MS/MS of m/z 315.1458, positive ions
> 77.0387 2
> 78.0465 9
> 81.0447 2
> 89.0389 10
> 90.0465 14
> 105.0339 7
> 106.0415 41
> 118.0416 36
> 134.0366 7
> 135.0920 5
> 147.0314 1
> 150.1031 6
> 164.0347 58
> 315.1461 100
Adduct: [M+H]+
Formula: C16H18N4O3
Precursor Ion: C16H19N4O3+
Diagnostic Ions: 105.0339 = benzoyl; 77.0387 = phenyl
Smiles: Cc1cc(C(=O)N2CCCC(c3ccn[nH]3)C2)ccc1[N+](=O)[O-]
Instrument: Bruker timsTOF Pro 2
Collision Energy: 20/40/60 eV combined
Ccs: 177.5
